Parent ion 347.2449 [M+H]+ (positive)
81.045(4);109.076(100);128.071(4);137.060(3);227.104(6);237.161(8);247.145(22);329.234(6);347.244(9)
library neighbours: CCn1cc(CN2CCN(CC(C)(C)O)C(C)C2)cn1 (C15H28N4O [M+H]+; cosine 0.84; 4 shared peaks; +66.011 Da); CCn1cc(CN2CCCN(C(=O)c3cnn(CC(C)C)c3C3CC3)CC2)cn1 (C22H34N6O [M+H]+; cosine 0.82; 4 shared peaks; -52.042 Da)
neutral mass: 346.2369
formula: C19H30N4O2
precursor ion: C19H31N4O2+
fragments: 329.234 C19H29N4O+, 237.161 C13H21N2O2+, 109.076 C6H9N2+
neutral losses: H2O (water) to 329.234
smiles: N1(C(=O)C2CCOC2C(=C)C)CCCN(Cc2cnn(CC)c2)CC1
instrument: Bruker timsTOF Pro 2
collision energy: 20 eV
ccs: 182.4
